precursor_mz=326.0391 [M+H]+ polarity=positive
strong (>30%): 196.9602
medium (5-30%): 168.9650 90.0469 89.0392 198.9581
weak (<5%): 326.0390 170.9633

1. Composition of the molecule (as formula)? C14H16BrNO3
2. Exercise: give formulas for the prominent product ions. 196.9602 C8H6BrO+; 168.9650 C7H6Br+; 90.0469 C7H6+; 89.0392 C7H5+
3. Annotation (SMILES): Cc1ccc(C(=O)N(CC(=O)O)CC2CC2)c(Br)c1
4. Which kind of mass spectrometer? Bruker timsTOF Pro 2
5. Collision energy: 20/40/60 eV combined
6. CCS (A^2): 162.8
